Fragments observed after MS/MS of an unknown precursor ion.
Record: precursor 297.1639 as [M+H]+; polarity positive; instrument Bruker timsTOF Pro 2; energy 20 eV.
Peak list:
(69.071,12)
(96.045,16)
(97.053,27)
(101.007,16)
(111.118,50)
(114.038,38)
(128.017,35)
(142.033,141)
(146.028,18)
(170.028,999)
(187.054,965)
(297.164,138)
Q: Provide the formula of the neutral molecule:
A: C15H24N2O2S
Q: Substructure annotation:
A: amide, thioether, long alkyl chain
Q: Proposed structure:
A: Cc1cc(CSCC(=O)NC2CCCCCCC2)on1
